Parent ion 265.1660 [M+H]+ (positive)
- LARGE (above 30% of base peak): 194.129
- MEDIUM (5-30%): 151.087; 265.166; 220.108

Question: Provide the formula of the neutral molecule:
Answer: C13H20N4O2
Question: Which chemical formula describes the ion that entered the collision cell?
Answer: C13H21N4O2+
Question: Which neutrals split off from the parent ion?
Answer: C2H7N (dimethylamine or ethylamine) to 220.108
Question: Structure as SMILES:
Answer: CCNC(=O)N1CCN(c2cc(OC)ccn2)CC1
Question: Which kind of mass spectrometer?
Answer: Orbitrap ID-X
Question: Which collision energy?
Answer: NCE 20
